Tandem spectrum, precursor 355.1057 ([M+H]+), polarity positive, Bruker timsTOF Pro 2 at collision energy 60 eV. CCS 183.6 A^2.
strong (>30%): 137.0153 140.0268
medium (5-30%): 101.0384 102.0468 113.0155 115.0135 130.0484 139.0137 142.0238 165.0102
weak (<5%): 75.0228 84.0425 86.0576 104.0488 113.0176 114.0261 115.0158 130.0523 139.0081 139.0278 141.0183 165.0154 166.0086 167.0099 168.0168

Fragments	165.0102 C9H6ClO+, 140.0268 C7H7ClN+, 137.0153 C8H6Cl+, 130.0484 C5H8NO3+, 113.0155 C6H6Cl+, 102.0468 C8H6+, 101.0384 C8H5+, 75.0228 C6H3+
Formula	C16H19ClN2O5
Groups	carboxylic acid; amide; benzene ring; morpholine; aryl chloride
Smiles	CC(=O)NC(CC(=O)N1CCOCC1C(=O)O)c1ccc(Cl)cc1
